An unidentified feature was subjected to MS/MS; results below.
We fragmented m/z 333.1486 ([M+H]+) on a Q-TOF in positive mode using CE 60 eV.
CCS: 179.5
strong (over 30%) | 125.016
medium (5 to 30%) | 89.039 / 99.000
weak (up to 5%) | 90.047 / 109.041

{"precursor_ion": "C17H22ClN4O+", "fragments": "125.016 C7H6Cl+, 90.047 C7H6+, 89.039 C7H5+", "formula": "C17H21ClN4O", "groups": "amide; tertiary amine; benzene ring; piperidine; pyrazole; aryl chloride", "smiles": "Cn1nccc1C(=O)NC1CCN(Cc2ccc(Cl)cc2)CC1"}
